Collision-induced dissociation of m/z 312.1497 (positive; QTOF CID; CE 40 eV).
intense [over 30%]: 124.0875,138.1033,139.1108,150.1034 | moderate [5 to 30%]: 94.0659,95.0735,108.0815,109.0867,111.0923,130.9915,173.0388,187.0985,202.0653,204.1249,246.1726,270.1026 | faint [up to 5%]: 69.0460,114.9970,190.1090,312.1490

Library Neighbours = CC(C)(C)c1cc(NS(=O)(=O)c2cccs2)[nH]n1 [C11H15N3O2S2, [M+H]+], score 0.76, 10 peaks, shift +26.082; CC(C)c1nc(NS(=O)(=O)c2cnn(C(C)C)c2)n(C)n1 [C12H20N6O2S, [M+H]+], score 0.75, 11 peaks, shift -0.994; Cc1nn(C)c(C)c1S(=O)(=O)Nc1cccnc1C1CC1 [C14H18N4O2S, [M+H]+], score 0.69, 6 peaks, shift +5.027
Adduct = [M+H]+
Formula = C13H21N5O2S
Fragments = 202.0653 C7H12N3O2S+; 138.1033 C7H12N3+; 130.9915 C3H3N2O2S+; 124.0875 C6H10N3+; 94.0659 C6H8N+
Smiles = CC(C)n1cc(S(=O)(=O)Nc2cc(C(C)(C)C)n[nH]2)cn1
